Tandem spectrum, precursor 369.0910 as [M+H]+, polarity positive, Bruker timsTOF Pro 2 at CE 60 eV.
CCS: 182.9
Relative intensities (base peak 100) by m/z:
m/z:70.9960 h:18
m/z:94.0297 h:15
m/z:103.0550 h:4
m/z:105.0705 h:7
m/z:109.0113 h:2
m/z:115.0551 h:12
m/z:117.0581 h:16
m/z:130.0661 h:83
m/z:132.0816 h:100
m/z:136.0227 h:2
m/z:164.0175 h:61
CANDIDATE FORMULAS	C19H16N2O4S (+1.8 ppm), C17H18F2N2OS2 (+2.3 ppm), C12H21N2O7PS (+8.2 ppm), C16H18Cl2N4O2 (+8.3 ppm); 152 CHNOPSFCl formulas within 10 ppm
FORMULA	C19H16N2O4S
SMILES	O=C(O)C1Cc2ccccc2CN1C(=O)Cc1csc(-c2ccoc2)n1
